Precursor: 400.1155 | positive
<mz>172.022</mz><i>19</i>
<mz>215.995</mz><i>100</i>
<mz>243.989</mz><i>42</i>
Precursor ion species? [M+H]+. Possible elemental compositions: C14H20F3N3O5S (+1.6 ppm), C20H21N3O2S2 (+1.8 ppm), C25H15F2NO2 (+2.9 ppm), C17H20ClF2N5S (-3.5 ppm); 167 CHNOPSFCl formulas within 10 ppm. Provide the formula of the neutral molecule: C20H21N3O2S2. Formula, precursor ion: C20H22N3O2S2+. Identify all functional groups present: amide, benzene ring, piperazine, thiophene, thiazole. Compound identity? 1-{4-[5-(1,3-benzothiazol-2-yl)thiophene-2-carbonyl]piperazin-1-yl}-2-methylpropan-1-one. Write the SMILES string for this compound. c1(-c2nc3ccccc3s2)ccc(C(=O)N2CCN(C(=O)C(C)C)CC2)s1. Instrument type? Bruker timsTOF Pro 2. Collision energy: 60 eV. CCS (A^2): 197.0.
